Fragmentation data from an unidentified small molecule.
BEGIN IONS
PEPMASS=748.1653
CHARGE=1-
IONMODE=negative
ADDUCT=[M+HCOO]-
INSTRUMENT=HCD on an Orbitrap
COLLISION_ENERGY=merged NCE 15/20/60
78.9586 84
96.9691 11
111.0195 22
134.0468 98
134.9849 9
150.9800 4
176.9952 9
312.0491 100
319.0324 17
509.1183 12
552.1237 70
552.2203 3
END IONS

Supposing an [M+HCOO]- ion, M works out to 748.1653 - 44.9982 = 703.1671 Da.
Formula: C25H34N7O13PS, -0.3 ppm, RDBE 13 (one of 667 candidates at 5 ppm).
Key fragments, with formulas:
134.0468 C5H4N5-, loss of C21H31N2O15PS; deprotonated adenine
111.0195 C4H3N2O2-, loss of C22H32N5O13PS
96.9691 H2O4P-, loss of C26H33N7O11S; dihydrogen phosphate
78.9586 O3P-, loss of C26H35N7O12S; metaphosphate
Fragment-to-structure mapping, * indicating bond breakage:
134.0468 *n1cnc2c(N)ncnc21
111.0195 *n1ccc(=O)[nH]c1=O
Identification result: Inarigivir soproxil (C25H34N7O13PS) with SMILES COC1C(OP(=O)(OCC2OC(n3cnc4c(N)ncnc43)CC2O)SCOC(=O)OC(C)C)C(CO)OC1n1ccc(=O)[nH]c1=O.
